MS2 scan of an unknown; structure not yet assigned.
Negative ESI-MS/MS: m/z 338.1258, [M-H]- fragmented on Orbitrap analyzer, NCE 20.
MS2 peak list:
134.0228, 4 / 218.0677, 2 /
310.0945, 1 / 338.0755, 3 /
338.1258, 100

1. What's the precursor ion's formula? C17H16N5O3-
2. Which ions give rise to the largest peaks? 134.0228 C5H2N4O-
3. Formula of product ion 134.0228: C5H2N4O-
4. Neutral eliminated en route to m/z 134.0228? C12H14NO2
5. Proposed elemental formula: C17H17N5O3
6. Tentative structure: CCOc1nccn2c(CNC(=O)c3ccc(C(C)=O)cc3)nnc12
